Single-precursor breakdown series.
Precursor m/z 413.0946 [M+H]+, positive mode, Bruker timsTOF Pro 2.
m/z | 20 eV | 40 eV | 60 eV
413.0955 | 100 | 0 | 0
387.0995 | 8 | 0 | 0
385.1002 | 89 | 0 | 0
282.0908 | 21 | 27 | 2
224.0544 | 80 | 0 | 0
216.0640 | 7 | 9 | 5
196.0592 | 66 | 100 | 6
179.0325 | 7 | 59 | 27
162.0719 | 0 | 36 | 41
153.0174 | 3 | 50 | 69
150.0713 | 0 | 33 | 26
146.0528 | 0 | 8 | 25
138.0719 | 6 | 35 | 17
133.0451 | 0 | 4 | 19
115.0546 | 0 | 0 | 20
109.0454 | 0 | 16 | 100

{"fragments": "385.1002 C18H17F4N2OS+, 224.0544 C11H11FNOS+, 196.0592 C10H11FNS+, 179.0325 C10H8FS+, 153.0174 C8H6FS+, 150.0713 C9H9FN+, 133.0451 C9H6F+, 115.0546 C9H7+", "formula": "C19H16F4N2O2S", "name": "6-[(2-fluorophenyl)methyl]-5-oxo-N-[3-(trifluoromethyl)phenyl]thiomorpholine-3-carboxamide", "smiles": "O=C(Nc1cccc(C(F)(F)F)c1)C1CSC(Cc2ccccc2F)C(=O)N1"}
